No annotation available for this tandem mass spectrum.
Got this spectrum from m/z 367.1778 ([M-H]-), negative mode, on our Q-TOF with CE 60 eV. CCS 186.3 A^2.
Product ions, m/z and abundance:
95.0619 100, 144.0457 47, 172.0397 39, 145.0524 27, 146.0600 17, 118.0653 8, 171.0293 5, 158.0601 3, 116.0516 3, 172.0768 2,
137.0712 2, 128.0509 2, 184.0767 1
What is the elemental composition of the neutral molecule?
C20H24N4O3
Predicted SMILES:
Cc1cc(C)n(CC2CN(C(=O)Cc3ccc4c(c3)NC(=O)C4)CCO2)n1
